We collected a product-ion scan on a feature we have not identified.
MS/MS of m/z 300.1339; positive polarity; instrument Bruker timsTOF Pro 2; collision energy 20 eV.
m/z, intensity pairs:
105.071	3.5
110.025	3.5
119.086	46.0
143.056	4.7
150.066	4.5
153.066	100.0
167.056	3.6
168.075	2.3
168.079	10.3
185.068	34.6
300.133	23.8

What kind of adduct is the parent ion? [M+H]+
Which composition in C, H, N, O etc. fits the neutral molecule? C16H17N3O3
Structure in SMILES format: Cc1ccccc1C1C(=O)NCCN1C(=O)c1ncoc1C
